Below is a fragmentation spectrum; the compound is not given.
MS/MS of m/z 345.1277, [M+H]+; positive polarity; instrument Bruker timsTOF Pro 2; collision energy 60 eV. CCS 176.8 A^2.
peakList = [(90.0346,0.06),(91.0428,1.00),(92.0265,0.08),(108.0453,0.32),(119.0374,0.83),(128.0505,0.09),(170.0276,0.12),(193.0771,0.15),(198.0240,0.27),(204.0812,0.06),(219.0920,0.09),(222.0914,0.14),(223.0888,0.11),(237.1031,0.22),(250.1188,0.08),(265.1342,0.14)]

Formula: C18H20N2O3S
Q: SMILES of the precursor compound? CC1CCN(C(=O)c2cccc(NS(C)(=O)=O)c2)c2ccccc21
Name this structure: N-[3-(4-methyl-1,2,3,4-tetrahydroquinoline-1-carbonyl)phenyl]methanesulfonamide
